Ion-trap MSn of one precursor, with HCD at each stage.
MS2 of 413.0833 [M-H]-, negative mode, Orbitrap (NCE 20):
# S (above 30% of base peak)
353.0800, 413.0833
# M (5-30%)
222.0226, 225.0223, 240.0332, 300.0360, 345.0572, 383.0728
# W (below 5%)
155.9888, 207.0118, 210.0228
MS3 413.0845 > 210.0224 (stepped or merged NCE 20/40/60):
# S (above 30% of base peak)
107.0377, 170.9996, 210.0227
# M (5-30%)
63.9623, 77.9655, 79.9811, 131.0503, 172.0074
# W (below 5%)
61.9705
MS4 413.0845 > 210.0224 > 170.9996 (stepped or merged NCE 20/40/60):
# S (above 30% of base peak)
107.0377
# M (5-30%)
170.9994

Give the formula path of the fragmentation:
C17H21N2O6S2- -(C8H13NO3S)-> C9H8NO3S- -(C3H3)-> C6H5NO3S-
{"formula": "C17H22N2O6S2", "smiles": "CC1(C)SCCN(S(=O)(=O)c2ccc(OCC#CCO)cc2)C1C(=O)NO", "name": "Apratastat"}
